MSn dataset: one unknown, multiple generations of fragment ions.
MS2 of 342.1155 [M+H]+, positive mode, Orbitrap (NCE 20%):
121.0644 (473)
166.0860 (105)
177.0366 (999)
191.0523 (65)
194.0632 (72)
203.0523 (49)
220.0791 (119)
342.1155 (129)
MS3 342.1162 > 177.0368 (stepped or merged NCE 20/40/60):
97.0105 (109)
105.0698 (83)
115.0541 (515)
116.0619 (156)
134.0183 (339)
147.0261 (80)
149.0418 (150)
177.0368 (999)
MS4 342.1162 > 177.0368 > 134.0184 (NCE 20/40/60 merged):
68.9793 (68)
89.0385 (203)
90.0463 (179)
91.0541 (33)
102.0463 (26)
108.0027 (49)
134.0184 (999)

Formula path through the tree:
C19H20NO3S+ -(C9H11NO2)-> C10H9OS+ -(C2H3O)-> C8H6S+
1. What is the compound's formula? C19H19NO3S
2. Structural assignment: CC(Oc1ccccc1)C(=O)NCCc1ccc(-c2ccoc2)s1
